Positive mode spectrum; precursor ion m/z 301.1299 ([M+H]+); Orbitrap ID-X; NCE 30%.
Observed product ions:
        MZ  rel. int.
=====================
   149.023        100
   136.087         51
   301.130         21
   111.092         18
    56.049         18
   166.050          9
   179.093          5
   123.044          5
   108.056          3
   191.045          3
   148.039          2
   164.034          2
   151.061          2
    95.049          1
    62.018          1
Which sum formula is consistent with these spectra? C15H16N4O3
2D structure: CCn1cc(C=NNC(=O)c2ccc3c(c2)OCO3)c(C)n1
